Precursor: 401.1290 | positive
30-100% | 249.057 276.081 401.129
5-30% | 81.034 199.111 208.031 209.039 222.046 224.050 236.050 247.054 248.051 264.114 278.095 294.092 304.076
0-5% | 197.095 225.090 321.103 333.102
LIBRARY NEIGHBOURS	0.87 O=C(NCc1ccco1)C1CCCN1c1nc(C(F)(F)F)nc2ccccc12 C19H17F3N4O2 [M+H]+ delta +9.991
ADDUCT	[M+H]+
CANDIDATE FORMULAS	C19H20N4O4S (+3.0 ppm), C15H24F3N2O3PS (+5.0 ppm), C24H17F5 (-8.3 ppm), C17H19F3N4O2S (+9.1 ppm); 178 CHNOPSFCl formulas within 10 ppm
FORMULA	C19H20N4O4S
FRAGMENTS	304.076 C14H14N3O3S+, 278.095 C13H16N3O2S+, 276.081 C13H14N3O2S+, 247.054 C12H11N2O2S+, 81.034 C5H5O+
SMILES	CS(=O)(=O)c1ccc2ncnc(N3CCCC3C(=O)NCc3ccco3)c2c1
INSTRUMENT	Bruker timsTOF Pro 2
COLLISION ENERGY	40 eV
CCS	197.9
